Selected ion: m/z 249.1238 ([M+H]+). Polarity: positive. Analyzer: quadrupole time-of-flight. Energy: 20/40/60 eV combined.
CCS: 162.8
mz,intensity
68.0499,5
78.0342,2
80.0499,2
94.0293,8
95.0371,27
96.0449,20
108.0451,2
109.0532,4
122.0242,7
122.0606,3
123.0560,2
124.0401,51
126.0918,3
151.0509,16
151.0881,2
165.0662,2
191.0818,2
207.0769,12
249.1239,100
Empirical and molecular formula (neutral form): C13H16N2O3
What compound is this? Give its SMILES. C=CCOC1CCN(C(=O)c2cncc(O)c2)C1
What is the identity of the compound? 5-[3-(prop-2-en-1-yloxy)pyrrolidine-1-carbonyl]pyridin-3-ol
